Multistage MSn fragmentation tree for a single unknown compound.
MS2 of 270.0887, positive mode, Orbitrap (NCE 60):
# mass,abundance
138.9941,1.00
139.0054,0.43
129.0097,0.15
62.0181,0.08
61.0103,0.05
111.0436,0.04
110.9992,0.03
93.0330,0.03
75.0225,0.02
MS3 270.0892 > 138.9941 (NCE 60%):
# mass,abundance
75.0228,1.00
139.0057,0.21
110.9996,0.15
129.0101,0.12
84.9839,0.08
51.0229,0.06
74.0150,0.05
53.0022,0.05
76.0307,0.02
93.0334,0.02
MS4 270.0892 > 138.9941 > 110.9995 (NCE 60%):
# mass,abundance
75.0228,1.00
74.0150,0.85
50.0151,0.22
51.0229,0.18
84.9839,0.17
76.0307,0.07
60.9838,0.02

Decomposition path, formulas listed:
C13H17ClNO3+ -(C6H13NO2)-> C7H4ClO+ -(CO)-> C6H4Cl+
adduct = [M+H]+
formula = C13H16ClNO3
smiles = CC(C)CC(NC(=O)c1ccccc1Cl)C(=O)O
